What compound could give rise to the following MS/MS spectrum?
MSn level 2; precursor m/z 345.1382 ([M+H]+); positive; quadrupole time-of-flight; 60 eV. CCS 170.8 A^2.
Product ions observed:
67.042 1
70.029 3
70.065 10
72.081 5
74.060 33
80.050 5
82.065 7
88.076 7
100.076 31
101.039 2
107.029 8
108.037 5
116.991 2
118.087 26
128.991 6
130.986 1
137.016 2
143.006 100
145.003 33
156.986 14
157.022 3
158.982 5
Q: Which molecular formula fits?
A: C16H22ClFN2O3
Q: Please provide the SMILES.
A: CC(C)(CNC(=O)N1CCOC(CO)C1)c1ccc(F)cc1Cl
Q: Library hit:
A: N-[2-(2-chloro-4-fluorophenyl)-2-methylpropyl]-2-(hydroxymethyl)morpholine-4-carboxamide
